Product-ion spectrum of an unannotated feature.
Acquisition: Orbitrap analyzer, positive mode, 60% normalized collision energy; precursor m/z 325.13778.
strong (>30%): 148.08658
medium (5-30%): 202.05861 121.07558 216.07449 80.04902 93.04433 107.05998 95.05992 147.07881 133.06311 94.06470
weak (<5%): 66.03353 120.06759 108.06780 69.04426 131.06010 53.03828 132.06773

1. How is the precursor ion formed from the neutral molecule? [M+H]+
2. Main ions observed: 216.07449 C9H9F3N3+; 202.05861 C8H7F3N3+; 148.08658 C8H10N3+; 121.07558 C7H9N2+; 107.05998 C6H7N2+; 95.05992 C5H7N2+; 93.04433 C5H5N2+
3. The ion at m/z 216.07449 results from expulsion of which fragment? C5H7N3
4. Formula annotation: C14H15F3N6
5. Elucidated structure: Cc1ccc(N2CC(N(C)c3nccc(C(F)(F)F)n3)C2)nn1
